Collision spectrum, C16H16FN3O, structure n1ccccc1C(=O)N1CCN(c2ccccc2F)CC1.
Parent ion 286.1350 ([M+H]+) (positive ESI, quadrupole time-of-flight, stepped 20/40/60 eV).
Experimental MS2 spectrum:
78.034 -- 87 C5H4N+, 105.045 -- 17 C6H5N2+, 106.029 -- 16 C6H4NO+, 149.072 -- 100 C8H9N2O+, 175.087 -- 18 C10H11N2O+, 243.094 -- 20 C14H12FN2O+, 268.126 -- 10 C16H15FN3+, 286.136 -- 25 C16H17FN3O+
